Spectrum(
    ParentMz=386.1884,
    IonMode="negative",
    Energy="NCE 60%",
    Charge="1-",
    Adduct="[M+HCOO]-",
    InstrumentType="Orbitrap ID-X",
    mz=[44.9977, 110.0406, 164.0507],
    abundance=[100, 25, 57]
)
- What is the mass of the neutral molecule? 341.1903
- Give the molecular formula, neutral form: C20H24FN3O
- Connectivity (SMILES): c1(NC(=O)CCN2CCN(c3ccccc3C)CC2)ccc(F)cc1
- Which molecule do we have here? N-(4-fluorophenyl)-3-[4-(2-methylphenyl)piperazin-1-yl]propanamide
